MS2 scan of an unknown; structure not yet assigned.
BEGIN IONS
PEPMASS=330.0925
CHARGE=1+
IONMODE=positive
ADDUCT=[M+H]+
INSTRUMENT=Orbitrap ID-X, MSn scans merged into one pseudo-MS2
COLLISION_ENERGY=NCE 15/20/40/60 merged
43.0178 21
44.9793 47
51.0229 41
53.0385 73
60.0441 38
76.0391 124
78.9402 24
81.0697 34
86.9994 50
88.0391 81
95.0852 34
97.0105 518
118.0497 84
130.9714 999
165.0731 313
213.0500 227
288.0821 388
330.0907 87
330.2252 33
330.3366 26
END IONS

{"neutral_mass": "329.0852", "neutral_losses": "C2H2O (ketene) to 288.0821", "formula": "C15H20ClNO3S", "smiles": "C(C(=O)O)N(CC1(c2ccc(Cl)s2)CCCCC1)C(C)=O"}
